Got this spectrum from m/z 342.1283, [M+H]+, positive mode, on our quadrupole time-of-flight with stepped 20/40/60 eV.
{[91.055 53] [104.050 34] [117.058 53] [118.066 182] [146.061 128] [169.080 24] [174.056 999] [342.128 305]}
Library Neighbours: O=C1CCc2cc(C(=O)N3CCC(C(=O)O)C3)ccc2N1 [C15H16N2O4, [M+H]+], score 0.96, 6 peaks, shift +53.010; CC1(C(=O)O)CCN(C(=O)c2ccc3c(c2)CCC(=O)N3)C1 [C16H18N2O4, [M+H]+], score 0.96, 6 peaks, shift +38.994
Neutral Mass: 341.1198
Formula: C18H19N3O2S
Smiles: CC1CCc2nc(NC(=O)c3ccc4c(c3)CCC(=O)N4)sc2C1
